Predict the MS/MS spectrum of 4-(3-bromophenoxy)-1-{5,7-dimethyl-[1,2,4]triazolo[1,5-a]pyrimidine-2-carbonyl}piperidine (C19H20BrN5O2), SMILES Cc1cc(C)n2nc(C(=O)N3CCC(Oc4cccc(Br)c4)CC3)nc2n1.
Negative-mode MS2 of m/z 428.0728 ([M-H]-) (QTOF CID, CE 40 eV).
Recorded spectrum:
78.919 163
105.046 57
146.059 35
147.067 115
170.945 999
228.089 26
256.120 935
428.074 205
